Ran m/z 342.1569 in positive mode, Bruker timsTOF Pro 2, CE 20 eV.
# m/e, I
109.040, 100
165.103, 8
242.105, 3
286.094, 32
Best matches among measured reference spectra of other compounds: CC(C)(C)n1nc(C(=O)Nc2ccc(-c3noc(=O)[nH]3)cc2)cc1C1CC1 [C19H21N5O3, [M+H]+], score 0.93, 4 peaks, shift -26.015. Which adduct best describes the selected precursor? [M+H]+. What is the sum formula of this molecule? C17H19N5O3. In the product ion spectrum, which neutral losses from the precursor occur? C4H8 (butene) to 286.094. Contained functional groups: amide; benzene ring; pyrazole. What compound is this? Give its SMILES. Cc1cc(C(=O)Nc2cccc(-c3noc(=O)[nH]3)c2)nn1C(C)(C)C. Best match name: 1-tert-butyl-5-methyl-N-[3-(5-oxo-4,5-dihydro-1,2,4-oxadiazol-3-yl)phenyl]-1H-pyrazole-3-carboxamide.
